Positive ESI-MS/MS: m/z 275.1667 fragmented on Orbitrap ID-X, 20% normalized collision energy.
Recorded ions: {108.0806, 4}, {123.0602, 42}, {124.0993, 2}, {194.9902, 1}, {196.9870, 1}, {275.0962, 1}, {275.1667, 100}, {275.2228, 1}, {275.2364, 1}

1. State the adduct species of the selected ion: [M+H]+
2. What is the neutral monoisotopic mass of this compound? 274.1594
3. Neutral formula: C15H19FN4
4. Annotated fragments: 123.0602 C8H8F+
5. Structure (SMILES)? c1(Cn2cc(C3CCCNC3)nn2)ccc(F)cc1C
